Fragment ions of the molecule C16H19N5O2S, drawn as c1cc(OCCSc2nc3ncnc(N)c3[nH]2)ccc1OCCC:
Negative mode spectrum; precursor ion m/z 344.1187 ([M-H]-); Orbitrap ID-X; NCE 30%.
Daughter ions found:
peaks <- data.frame(mz_values = c(108.021, 151.076, 166.018, 192.034),
  intensity_values = c(75, 33, 5, 100))
